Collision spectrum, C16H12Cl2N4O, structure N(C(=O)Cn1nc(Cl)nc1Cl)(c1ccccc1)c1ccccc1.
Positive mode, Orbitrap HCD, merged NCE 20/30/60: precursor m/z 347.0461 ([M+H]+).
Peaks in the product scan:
+++ > 30 %: m/z 347.0456 [C16H13Cl2N4O+], 210.0914 [C14H12NO+], 182.0963 [C13H12N+], 180.0805 [C13H10N+], 167.0725 [C12H9N+]
++ 5–30 %: m/z 329.0355 [C16H11Cl2N4+], 193.0884 [C14H11N+], 170.0962 [C12H12N+], 169.0884 [C12H11N+], 168.0804 [C12H10N+], 132.0441 [C8H6NO+], 104.0491 [C7H6N+], 88.9896
+ ≤ 5 %: m/z 208.0758 [C14H10NO+], 181.0883 [C13H11N+], 165.0693, 137.9617 [C2H2Cl2N3+], 95.0487, 91.0538
